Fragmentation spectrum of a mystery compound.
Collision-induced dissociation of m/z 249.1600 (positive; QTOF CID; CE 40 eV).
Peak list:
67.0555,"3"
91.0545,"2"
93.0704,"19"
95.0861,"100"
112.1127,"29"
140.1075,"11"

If [M+H-CH3OH]+ is correct, the neutral compound is 249.1600 + 31.0189 = 280.1789 Da.
13 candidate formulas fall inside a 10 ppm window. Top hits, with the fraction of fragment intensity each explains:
C15H24N2O3 +0.9 ppm, 100%
C8H24N8OS -1.6 ppm, 99%
C9H25N6O2P +4.6 ppm, 99%
Formula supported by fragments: C15H24N2O3, +0.9 ppm, RDBE 5.
Which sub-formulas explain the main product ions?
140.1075 C8H14NO+, loss of C6H7NO
112.1127 C7H14N+, loss of C7H7NO2
95.0861 C7H11+, loss of C7H10N2O2
93.0704 C7H9+, loss of C7H12N2O2
Substructures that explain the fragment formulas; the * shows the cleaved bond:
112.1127 *NCC1(*)CCCCC1
95.0861 *CC1(*)CCCCC1
93.0704 *CC1(*)CCCCC1
With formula C15H24N2O3, the structure that explains the spectrum is C1=CCC(NC(=O)NCC2(C(=O)OC)CCCCC2)C1.
